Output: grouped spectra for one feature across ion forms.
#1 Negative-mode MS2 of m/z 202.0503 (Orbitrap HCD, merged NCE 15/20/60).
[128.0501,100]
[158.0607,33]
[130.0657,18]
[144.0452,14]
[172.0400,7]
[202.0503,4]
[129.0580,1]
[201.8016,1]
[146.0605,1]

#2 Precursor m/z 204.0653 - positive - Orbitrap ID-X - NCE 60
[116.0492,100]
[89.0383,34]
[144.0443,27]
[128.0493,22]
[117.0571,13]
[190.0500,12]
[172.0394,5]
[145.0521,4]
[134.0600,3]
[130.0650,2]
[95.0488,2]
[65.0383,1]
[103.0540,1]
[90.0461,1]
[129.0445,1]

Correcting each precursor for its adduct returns 203.0576 from 202.0503 as [M-H]-; 203.0580 from 204.0653 as [M+H]+.
Empirical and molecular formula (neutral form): C11H9NO3
Peak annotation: from the [M-H]- precursor, 172.0400 C10H6NO2-; 158.0607 C10H8NO-; 144.0452 C9H6NO-; 130.0657 C9H8N-; 128.0501 C9H6N-
Compound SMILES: COc1c(C(=O)O)cnc2ccccc12
